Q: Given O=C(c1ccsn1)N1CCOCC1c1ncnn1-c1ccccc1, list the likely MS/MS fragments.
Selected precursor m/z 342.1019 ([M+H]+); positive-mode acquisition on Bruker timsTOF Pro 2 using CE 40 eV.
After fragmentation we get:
83.991:8 111.986:100 146.072:16 151.033:3 155.028:5 188.083:5 197.039:22
Collision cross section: 173.1
